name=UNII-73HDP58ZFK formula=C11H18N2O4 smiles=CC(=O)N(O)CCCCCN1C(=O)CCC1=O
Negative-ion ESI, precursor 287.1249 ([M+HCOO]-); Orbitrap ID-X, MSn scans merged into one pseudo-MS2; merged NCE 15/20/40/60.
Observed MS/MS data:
m=41.9983;h=7 (CNO-)
m=44.9978;h=100 (CHO2-)
m=59.0136;h=10 (C2H3O2-)
m=98.0246;h=38 (C4H4NO2-)
m=241.1182;h=10 (C11H17N2O4-)
